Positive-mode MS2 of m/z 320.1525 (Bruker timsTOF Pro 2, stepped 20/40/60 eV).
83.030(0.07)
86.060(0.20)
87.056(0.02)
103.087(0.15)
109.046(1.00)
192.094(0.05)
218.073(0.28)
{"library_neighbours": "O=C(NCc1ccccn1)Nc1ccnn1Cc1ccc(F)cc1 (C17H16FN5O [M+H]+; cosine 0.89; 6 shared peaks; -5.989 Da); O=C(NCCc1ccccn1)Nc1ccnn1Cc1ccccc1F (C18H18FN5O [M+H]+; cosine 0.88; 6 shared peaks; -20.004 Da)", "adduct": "[M+H]+", "candidate_formulas": "C15H18FN5O2 (+2.4 ppm), C11H23F2NO7 (+3.0 ppm), C15H26FNOS2 (+3.9 ppm), C12H22FN5O2S (-8.1 ppm), C8H23F2N7S2 (+8.7 ppm); 34 CHNOPSFCl formulas within 10 ppm", "formula": "C15H18FN5O2", "precursor_ion": "C15H19FN5O2+", "fragments": "218.073 C11H9FN3O+; 109.046 C7H6F+; 86.060 C4H8NO+", "smiles": "CC(=O)NCCNC(=O)Nc1ccnn1Cc1ccccc1F"}
